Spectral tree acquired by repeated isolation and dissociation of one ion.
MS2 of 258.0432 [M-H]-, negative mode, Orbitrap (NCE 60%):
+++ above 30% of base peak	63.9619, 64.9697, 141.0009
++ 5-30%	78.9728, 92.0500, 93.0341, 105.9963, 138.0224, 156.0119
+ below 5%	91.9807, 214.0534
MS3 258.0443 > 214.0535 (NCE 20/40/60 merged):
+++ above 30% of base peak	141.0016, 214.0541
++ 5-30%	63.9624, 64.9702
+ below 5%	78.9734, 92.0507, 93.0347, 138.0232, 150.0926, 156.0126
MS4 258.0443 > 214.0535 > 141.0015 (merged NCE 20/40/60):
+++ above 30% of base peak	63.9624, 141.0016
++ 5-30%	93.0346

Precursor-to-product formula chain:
C10H12NO5S- -(CO2)-> C9H12NO3S- -(C3H7NO)-> C6H5O2S-
So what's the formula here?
C10H13NO5S
Proposed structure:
COCCNS(=O)(=O)c1ccccc1C(=O)O
